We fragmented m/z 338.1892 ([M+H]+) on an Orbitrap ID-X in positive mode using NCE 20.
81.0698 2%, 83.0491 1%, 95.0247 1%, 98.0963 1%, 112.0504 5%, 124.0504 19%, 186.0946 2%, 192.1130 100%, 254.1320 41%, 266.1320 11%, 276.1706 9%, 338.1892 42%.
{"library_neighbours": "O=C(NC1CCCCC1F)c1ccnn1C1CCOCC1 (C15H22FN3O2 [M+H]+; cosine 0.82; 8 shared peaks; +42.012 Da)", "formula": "C17H27N3O2S", "precursor_ion": "C17H28N3O2S+", "fragments": "276.1706 C15H22N3O2+; 266.1320 C13H20N3OS+; 254.1320 C12H20N3OS+; 192.1130 C10H14N3O+; 124.0504 C5H6N3O+", "smiles": "CCSC1CCCCN(C(=O)c2ccn(C3CCOCC3)n2)C1"}
